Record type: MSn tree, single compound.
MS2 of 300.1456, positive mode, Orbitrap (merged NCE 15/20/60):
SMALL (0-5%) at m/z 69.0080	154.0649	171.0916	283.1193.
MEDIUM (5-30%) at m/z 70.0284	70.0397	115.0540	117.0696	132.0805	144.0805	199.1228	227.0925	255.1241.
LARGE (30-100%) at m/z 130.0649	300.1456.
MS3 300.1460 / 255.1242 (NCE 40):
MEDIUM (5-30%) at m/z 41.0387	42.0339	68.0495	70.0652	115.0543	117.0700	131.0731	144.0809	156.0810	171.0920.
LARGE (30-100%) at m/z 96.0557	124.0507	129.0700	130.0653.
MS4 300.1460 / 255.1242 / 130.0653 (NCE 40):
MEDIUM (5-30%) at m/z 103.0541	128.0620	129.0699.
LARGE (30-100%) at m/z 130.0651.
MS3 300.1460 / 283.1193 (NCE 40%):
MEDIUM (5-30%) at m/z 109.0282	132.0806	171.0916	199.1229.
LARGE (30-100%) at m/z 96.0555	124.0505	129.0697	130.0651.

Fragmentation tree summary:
C15H18N5O2+, minus CH3NO gives C14H15N4O+, minus C5H7N3O gives C9H8N+
C15H18N5O2+, minus H3N gives C15H15N4O2+
State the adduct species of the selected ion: [M+H]+. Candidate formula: C15H17N5O2. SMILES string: c1cccc2c1CN(C(=O)c1cnnn1CC)C(C(N)=O)C2.
